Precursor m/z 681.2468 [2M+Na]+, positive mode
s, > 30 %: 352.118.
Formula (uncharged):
C16H16FN5O2
Hydrogen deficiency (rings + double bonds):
11
MS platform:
Bruker timsTOF Pro 2
CE:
20/40/60 eV combined
Collision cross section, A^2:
251.7
